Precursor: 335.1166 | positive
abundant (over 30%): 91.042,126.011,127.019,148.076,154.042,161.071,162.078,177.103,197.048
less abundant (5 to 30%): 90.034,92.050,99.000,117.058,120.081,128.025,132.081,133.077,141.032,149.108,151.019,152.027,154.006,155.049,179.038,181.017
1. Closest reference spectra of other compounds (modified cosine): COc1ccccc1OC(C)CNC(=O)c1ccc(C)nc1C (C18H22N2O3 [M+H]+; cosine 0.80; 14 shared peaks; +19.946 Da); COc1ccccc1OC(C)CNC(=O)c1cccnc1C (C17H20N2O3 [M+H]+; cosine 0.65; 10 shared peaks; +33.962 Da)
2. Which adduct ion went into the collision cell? [M+H]+
3. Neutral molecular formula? C17H19ClN2O3
4. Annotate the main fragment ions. 197.048 C9H10ClN2O+; 177.103 C10H13N2O+; 161.071 C9H9N2O+; 154.006 C7H5ClNO+; 148.076 C9H10NO+; 126.011 C6H5ClN+; 120.081 C8H10N+; 91.042 C6H5N+
5. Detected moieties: amide; methoxy; benzene ring; pyridine; aryl chloride
6. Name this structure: 4-chloro-N-[2-(2-methoxyphenoxy)propyl]-2-methylpyridine-3-carboxamide
7. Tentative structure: c1(C(=O)NCC(C)Oc2ccccc2OC)c(Cl)ccnc1C
8. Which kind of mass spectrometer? Bruker timsTOF Pro 2
9. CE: 60 eV
10. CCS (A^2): 173.2
